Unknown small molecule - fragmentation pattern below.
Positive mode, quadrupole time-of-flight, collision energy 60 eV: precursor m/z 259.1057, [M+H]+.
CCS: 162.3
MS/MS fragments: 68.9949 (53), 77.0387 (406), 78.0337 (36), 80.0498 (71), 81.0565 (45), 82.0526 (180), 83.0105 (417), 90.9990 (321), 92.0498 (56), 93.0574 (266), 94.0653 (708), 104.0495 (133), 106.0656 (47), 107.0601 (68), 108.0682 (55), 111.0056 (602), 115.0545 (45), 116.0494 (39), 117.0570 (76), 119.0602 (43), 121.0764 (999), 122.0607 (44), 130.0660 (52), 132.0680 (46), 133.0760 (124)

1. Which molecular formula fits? C12H13F3N2O
2. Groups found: amide; aniline nitrogen; benzene ring; trifluoromethyl
3. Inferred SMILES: O=C(CC(F)(F)F)Nc1ccc2c(c1)CCCN2
